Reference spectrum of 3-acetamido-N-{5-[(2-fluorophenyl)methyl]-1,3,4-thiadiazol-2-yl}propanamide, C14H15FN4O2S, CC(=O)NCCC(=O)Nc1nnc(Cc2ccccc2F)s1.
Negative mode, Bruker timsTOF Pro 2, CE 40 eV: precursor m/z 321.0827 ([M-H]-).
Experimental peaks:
strong (>30%): 208.0347 [C9H7FN3S-] 154.0620 112.0513
medium (5-30%): 161.0178 95.0250 [C4H3N2O-] 83.0251 [C3H3N2O-]
weak (<5%): 279.0722 [C12H12FN4OS-] 262.0452 [C12H9FN3OS-] 166.0133 155.0484 147.0147 146.0068 72.9861
